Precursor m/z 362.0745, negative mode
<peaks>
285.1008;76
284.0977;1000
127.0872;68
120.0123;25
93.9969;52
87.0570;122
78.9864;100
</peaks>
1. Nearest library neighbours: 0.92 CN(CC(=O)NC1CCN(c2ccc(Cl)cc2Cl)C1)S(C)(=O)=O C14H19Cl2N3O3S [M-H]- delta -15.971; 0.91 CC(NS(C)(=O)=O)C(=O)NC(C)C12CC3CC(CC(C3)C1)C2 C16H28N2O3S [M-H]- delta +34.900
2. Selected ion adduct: [M-H]-
3. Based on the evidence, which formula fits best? C14H19ClFN3O3S
4. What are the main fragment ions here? 284.0977 C13H16ClFN3O-, 127.0872 C6H11N2O-, 93.9969 CH4NO2S-, 87.0570 C3H7N2O-, 78.9864 CH3O2S-
5. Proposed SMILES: CC(NS(C)(=O)=O)C(=O)NC1CCN(c2ccc(F)c(Cl)c2)C1
6. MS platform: Bruker timsTOF Pro 2
7. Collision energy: 40 eV
8. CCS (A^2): 186.1
